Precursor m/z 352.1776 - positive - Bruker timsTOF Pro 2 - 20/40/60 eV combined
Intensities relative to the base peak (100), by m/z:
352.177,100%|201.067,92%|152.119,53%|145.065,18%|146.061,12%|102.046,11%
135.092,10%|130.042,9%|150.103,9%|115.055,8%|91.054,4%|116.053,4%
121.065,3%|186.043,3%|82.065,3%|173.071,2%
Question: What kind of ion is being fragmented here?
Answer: [M+H]+
Question: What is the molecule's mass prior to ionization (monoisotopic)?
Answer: 351.1695
Question: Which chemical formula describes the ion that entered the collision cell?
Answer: C19H22N5O2+
Question: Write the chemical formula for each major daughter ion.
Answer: 201.067 C11H9N2O2+; 152.119 C8H14N3+; 135.092 C8H11N2+
Question: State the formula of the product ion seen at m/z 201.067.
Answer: C11H9N2O2+
Question: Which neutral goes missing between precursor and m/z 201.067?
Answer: C8H13N3
Question: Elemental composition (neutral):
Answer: C19H21N5O2
Question: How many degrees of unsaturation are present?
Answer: 12
Question: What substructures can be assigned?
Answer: amide; methoxy; benzene ring; piperidine; imidazole; pyrazole
Question: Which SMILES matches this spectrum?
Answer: COc1cccc(-c2cc(C(=O)N3CCC(c4ncc[nH]4)CC3)[nH]n2)c1
